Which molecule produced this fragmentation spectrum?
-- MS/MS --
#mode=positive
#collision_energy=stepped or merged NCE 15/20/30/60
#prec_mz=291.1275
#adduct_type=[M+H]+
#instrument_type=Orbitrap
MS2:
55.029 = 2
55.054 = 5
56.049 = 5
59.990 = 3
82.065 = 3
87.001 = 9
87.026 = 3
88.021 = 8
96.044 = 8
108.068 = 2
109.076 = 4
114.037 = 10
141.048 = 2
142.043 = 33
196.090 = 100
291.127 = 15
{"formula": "C14H18N4OS", "smiles": "CCc1nsc(N2CCC(Oc3ccccn3)CC2)n1", "name": "2-{[1-(3-ethyl-1,2,4-thiadiazol-5-yl)piperidin-4-yl]oxy}pyridine"}
